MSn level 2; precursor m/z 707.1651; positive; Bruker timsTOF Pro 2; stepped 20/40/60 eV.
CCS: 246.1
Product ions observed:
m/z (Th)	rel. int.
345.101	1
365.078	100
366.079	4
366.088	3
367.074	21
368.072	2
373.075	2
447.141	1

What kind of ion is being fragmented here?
[2M+Na]+
Deduce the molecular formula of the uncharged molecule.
C17H15ClN4O2
Rings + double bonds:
12
